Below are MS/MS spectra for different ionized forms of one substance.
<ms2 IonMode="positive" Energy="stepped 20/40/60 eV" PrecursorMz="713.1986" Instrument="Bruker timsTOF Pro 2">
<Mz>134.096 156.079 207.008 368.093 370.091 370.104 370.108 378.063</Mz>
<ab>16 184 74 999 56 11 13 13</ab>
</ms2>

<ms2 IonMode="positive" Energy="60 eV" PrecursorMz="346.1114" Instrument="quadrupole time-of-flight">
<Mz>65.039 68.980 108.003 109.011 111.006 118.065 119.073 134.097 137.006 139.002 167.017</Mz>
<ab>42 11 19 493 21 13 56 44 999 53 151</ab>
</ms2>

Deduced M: 345.1047 from 713.1986 as [2M+Na]+; 345.1041 from 346.1114 as [M+H]+.
Q: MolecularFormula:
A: C18H19NO4S
Q: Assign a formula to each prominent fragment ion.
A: from the [M+H]+ precursor, 167.017 C8H7O2S+, 137.006 C7H5OS+, 134.097 C9H12N+, 119.073 C8H9N+, 109.011 C6H5S+
Q: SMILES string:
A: CN(C(=O)c1cc2c(s1)CCOC2)C(Cc1ccccc1)C(=O)O
